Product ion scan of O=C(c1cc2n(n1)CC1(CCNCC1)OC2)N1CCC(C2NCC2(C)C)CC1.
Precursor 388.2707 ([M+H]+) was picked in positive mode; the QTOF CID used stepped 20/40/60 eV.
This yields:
# m/z;Abundance
96.0817;109
152.1441;126
193.0980;25
220.1091;896
249.1356;28
359.2457;457
371.2453;25
388.2719;1000
